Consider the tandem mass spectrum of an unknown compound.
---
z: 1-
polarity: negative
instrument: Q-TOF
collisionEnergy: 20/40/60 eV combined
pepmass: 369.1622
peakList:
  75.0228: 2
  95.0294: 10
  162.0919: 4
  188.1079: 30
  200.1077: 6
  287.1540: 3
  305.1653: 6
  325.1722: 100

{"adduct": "[M-H]-", "formula": "C21H23FN2O3", "smiles": "O=C(NC(C(=O)O)c1ccccc1)C1CCCN(Cc2cccc(F)c2)C1", "name": "(2S)-2-({1-[(3-fluorophenyl)methyl]piperidin-3-yl}formamido)-2-phenylacetic acid"}
